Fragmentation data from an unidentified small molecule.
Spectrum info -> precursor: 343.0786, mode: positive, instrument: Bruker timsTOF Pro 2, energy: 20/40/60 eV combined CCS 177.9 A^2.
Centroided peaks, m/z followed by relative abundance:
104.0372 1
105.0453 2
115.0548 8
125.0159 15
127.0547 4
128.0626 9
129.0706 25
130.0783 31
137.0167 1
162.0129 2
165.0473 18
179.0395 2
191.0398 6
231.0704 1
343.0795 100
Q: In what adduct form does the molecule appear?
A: [M+H]+
Q: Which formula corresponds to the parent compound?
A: C17H15ClN4S
Q: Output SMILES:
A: c1(Cl)ccc(C2CCCN2c2nnc(-c3ccccn3)s2)cc1
